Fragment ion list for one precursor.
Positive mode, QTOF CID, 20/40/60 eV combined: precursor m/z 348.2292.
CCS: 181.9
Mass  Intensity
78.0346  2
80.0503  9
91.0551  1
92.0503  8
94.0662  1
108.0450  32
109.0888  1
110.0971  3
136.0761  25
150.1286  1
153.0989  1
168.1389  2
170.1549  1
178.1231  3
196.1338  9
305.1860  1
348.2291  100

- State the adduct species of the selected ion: [M+H]+
- Parent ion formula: C19H30N3O3+
- Suggest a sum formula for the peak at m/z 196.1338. C11H18NO2+
- Which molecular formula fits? C19H29N3O3
- Write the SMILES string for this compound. CCOc1ncccc1CNC(=O)C1CCOC1C1CCN(C)CC1
